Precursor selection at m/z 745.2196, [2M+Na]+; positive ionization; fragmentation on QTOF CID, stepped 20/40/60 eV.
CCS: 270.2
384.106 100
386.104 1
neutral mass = 361.1148
formula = C19H20FNO3S
